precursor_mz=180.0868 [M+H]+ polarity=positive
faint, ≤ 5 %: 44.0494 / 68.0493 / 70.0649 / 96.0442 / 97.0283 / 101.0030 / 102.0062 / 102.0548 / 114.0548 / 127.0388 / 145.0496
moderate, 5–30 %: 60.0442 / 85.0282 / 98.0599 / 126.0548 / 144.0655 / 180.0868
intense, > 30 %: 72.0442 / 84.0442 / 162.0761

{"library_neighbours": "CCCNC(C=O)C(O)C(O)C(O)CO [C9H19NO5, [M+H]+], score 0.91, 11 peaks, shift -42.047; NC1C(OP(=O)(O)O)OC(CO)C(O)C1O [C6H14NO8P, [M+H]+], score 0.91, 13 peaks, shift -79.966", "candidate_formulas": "C6H13NO5 (+0.8 ppm), C7H17NS2 (-4.0 ppm)", "formula": "C6H13NO5", "fragments": "162.0761 C6H12NO4+; 144.0655 C6H10NO3+; 84.0442 C4H6NO+; 72.0442 C3H6NO+; 60.0442 C2H6NO+", "class": "Organooxygen compounds / Carbohydrates and carbohydrate conjugates", "np_class": "Carbohydrates / Aminosugars and aminoglycosides / Aminosugars", "name": "2-Amino-2-Deoxy-D-Glucopyranose", "smiles": "NC1C(O)OC(CO)C(O)C1O", "instrument": "Orbitrap ID-X", "collision_energy": "NCE 15%"}
